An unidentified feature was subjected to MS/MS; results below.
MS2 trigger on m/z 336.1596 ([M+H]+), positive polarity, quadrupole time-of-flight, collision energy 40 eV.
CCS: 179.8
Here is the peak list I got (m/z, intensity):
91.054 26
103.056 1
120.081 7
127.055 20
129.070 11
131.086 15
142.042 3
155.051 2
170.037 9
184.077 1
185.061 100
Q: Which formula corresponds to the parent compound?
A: C21H21NO3
Q: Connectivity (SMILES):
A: COc1cc2ccccc2cc1C(=O)N(CCO)Cc1ccccc1
